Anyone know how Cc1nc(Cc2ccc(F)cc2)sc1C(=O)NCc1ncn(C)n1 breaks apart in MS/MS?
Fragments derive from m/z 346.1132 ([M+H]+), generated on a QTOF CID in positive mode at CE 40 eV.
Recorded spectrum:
mass	RelativeIntensity
234.039	1.00
206.044	0.93
109.045	0.91
112.022	0.25
162.072	0.17
96.056	0.14
165.017	0.12
208.059	0.05
121.046	0.02
CCS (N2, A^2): 188.9
